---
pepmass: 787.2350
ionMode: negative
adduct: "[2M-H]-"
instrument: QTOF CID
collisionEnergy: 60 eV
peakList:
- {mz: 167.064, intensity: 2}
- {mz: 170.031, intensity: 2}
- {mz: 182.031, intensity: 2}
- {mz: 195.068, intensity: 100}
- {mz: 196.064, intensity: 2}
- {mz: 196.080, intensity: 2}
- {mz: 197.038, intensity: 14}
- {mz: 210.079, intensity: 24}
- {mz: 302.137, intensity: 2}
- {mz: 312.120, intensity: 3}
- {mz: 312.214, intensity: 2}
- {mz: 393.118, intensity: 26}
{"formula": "C19H18N6O2S", "precursor_ion": "C38H35N12O4S2-", "rdbe": "14", "groups": "sulfonamide, benzene ring", "smiles": "c1cc(NCc2ccc(S(N)(=O)=O)cc2C)nn2c(-c3ccccc3)nnc12", "name": "3-methyl-4-[({3-phenyl-[1,2,4]triazolo[4,3-b]pyridazin-6-yl}amino)methyl]benzene-1-sulfonamide"}
